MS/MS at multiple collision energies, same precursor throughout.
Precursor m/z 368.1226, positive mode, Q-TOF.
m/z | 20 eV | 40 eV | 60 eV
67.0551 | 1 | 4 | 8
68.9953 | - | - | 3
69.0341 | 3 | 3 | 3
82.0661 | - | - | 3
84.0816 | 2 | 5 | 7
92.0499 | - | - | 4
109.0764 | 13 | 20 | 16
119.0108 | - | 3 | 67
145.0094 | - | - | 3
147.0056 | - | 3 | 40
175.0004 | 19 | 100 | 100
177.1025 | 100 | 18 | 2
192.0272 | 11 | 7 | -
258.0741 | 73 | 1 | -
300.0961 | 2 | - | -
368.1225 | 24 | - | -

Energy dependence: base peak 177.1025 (C10H13N2O+) at low CE -> 175.0004 (C7H2F3O2+) at high CE.
Question: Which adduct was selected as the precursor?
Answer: [M+H]+
Question: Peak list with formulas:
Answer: 258.0741 C12H11F3NO2+, 192.0272 C7H5F3NO2+, 177.1025 C10H13N2O+, 175.0004 C7H2F3O2+, 147.0056 C6H2F3O+, 119.0108 C5H2F3+, 109.0764 C6H9N2+
Question: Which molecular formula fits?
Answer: C17H16F3N3O3
Question: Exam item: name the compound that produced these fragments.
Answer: N-[1-(5-cyclopropyl-1,2,4-oxadiazol-3-yl)cyclopentyl]-2,4,5-trifluoro-3-hydroxybenzamide
Question: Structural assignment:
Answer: O=C(NC1(c2noc(C3CC3)n2)CCCC1)c1cc(F)c(F)c(O)c1F
